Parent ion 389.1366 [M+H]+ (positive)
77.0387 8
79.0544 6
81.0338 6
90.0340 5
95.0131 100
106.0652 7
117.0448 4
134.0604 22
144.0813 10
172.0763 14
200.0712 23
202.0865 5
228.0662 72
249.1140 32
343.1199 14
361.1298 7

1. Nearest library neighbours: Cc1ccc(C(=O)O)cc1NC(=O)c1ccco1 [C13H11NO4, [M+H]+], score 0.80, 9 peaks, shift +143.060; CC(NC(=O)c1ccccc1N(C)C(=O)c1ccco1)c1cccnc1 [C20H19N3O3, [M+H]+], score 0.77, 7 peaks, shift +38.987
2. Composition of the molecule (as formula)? C20H16N6O3
3. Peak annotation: 228.0662 C13H10NO3+, 200.0712 C12H10NO2+, 172.0763 C11H10NO+, 134.0604 C8H8NO+, 95.0131 C5H3O2+
4. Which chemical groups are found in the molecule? amide, benzene ring, furan
5. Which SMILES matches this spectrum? c1(NC(=O)c2ccco2)cc(C(=O)Nc2cccc(-n3cnnn3)c2)ccc1C
6. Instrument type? Bruker timsTOF Pro 2
7. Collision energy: 20/40/60 eV combined
8. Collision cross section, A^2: 187.7
